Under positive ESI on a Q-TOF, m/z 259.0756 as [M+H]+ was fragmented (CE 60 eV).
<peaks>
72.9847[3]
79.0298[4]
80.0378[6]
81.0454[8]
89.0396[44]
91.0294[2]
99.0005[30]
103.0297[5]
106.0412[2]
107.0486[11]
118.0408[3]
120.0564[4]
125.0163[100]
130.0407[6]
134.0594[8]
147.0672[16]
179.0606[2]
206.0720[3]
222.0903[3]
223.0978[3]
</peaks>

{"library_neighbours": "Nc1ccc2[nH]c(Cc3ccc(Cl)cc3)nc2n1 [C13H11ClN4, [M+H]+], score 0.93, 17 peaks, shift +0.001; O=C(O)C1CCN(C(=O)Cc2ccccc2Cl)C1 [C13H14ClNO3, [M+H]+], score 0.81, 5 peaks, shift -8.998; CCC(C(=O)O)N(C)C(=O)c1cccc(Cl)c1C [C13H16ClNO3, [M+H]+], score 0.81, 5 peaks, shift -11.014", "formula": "C13H11ClN4", "smiles": "Nc1ccc2[nH]c(Cc3cccc(Cl)c3)nc2n1"}
